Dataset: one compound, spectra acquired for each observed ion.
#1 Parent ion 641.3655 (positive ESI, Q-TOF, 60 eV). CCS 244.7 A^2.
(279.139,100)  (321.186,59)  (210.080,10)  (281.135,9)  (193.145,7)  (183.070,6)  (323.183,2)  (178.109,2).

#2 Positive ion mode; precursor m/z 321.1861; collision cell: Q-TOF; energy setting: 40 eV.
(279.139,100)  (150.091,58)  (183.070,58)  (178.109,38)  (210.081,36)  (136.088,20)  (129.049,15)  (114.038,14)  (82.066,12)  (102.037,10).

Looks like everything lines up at 320.1791 from 641.3655 as [2M+H]+; 320.1788 from 321.1861 as [M+H]+ neutral.
FORMULA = C15H24N6S
FRAGMENTS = from the [2M+H]+ precursor, 321.186 C15H25N6S+, 279.139 C12H19N6S+, 193.145 C10H17N4+
SMILES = CC(C)c1nsc(N2CCC(c3nncn3C(C)C)CC2)n1
